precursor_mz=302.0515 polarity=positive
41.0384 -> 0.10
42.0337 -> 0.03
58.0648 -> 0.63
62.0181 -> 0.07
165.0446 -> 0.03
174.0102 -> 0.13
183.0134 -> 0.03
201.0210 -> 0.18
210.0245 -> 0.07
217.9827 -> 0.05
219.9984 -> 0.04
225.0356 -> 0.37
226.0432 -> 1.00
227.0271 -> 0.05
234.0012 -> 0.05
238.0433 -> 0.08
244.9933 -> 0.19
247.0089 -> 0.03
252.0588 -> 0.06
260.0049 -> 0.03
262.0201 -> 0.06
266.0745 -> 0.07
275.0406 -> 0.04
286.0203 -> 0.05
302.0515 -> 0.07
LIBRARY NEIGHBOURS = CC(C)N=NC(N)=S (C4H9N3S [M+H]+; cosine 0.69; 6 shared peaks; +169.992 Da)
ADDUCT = [M+H]+
FORMULA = C15H12ClN3S
GROUPS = benzene ring, thiophene, pyrimidine, aryl chloride
SMILES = Clc1ccccc1-c1csc2ncnc(NC3CC3)c12
INSTRUMENT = Orbitrap ID-X
COLLISION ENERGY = NCE 60%
